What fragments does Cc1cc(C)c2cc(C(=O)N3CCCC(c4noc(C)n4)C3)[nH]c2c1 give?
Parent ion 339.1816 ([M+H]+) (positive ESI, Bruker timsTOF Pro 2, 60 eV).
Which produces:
{117.070, 100};{144.081, 33};{172.076, 21};{126.103, 11};{115.055, 5};{109.077, 5};{91.055, 5};{168.114, 4};{139.087, 2}
Ion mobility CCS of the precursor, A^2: 185.1
